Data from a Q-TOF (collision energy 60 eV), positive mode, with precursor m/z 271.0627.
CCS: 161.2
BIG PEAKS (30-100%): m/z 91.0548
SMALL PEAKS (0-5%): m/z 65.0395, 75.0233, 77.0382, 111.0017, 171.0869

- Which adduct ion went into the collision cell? [M+H]+
- Candidate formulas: C15H11ClN2O (-2.1 ppm), C10H8F2N4O3 (-3.8 ppm), C16H6N4O (+4.7 ppm), C6H12F2N6S2 (+7.9 ppm); 33 CHNOPSFCl formulas within 10 ppm
- What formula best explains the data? C15H11ClN2O
- Main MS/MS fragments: 91.0548 C7H7+; 75.0233 C6H3+
- Structurally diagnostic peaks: 91.0548 = benzyl/tropylium, 77.0382 = phenyl
- Degree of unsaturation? 11
- Deduced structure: Clc1ccc(-c2noc(Cc3ccccc3)n2)cc1
